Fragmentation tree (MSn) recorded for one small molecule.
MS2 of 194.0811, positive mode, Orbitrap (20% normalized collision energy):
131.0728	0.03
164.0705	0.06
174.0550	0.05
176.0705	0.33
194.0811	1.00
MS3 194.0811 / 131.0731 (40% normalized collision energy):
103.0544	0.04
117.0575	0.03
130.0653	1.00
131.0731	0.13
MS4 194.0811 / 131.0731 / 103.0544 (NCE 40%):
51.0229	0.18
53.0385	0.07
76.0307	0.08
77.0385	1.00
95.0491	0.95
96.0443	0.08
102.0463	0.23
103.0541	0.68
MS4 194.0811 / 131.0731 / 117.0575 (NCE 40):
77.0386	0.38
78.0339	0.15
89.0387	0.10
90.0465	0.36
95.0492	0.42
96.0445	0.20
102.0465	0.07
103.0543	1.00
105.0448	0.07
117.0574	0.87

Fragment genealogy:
C10H12NO3+, minus CH3O3 gives C9H9N+, minus CH2N gives C8H7+
C10H12NO3+, minus CH3O3 gives C9H9N+, minus CH2 gives C8H7N+
{"adduct": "[M+H]+", "formula": "C10H11NO3", "smiles": "C1CCC(c2cc(C(=O)O)ccn2)O1"}
